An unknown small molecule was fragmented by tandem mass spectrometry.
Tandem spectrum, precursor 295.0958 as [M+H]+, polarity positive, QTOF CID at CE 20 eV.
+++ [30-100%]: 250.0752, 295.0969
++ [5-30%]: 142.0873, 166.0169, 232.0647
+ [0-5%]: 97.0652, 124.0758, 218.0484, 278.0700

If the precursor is [M+H]+, then M = 295.0958 - 1.0073 = 294.0885 Da.
Elemental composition C13H15ClN4O2 (+0.6 ppm, RDBE 8), picked from 48 formulas within 10 ppm.
The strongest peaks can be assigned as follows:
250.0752 C12H13ClN3O+, loss of formamide (or NH3 + CO) (CH3NO)
232.0647 C12H11ClN3+, loss of CH5NO2
166.0169 C7H5ClN3+, loss of C6H11NO2
142.0873 C7H12NO2+, loss of C6H4ClN3
97.0652 C6H9O+, loss of C7H7ClN4O
Substructures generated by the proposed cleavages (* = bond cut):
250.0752 *C(O)C1CCN(c2ncc(C#N)cc2Cl)CC1
232.0647 *C(*)C1CCN(c2ncc(C#N)cc2Cl)CC1
The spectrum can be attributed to 2-[1-(3-chloro-5-cyanopyridin-2-yl)piperidin-4-yl]-2-hydroxyacetamide, C13H15ClN4O2, N#Cc1cnc(N2CCC(C(O)C(N)=O)CC2)c(Cl)c1.
